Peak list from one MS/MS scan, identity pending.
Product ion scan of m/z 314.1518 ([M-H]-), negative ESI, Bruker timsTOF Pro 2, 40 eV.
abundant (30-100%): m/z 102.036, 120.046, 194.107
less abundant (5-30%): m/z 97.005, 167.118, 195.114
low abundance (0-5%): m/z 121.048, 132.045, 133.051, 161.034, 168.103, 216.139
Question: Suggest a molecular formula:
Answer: C17H21N3O3
Question: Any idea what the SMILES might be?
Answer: O=C(COc1nnc(-c2ccccc2)o1)NC1CCCCCC1
